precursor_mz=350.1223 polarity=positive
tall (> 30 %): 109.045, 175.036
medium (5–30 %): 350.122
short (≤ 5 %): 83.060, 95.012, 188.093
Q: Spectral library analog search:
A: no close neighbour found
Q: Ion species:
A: [M+H]+
Q: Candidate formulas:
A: C16H14F3N5O (-0.1 ppm), C10H24NO10P (+3.6 ppm), C12H16N9O2P (-4.1 ppm); 40 CHNOPSFCl formulas within 5 ppm
Q: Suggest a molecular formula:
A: C16H14F3N5O
Q: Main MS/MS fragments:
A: 175.036 C8H6F3O+
Q: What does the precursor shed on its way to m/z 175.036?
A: C8H9N5
Q: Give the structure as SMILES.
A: Cc1cnn(-c2cc(NCc3ccccc3OC(F)(F)F)ncn2)c1
Q: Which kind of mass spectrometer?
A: Orbitrap ID-X
Q: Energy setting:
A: NCE 45%
